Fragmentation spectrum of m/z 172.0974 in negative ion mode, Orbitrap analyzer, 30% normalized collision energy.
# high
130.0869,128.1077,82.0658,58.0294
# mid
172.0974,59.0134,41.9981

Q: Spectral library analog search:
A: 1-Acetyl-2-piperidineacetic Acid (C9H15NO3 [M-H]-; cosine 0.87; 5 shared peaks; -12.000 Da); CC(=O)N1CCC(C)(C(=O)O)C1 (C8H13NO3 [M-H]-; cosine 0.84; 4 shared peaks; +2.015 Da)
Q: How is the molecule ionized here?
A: [M-H]-
Q: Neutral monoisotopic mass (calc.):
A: 173.1052
Q: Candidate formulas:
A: C8H15NO3 (-3.0 ppm)
Q: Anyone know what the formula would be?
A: C8H15NO3
Q: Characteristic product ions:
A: 59.0134 = acetate or sugar cross-ring ion, 41.9981 = cyanate
Q: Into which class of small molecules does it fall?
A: Fatty acids and conjugates
Q: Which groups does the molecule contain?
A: carboxylic acid, amide
Q: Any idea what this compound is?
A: 6-Acetamidohexanoic acid
Q: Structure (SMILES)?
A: CC(=O)NCCCCCC(=O)O
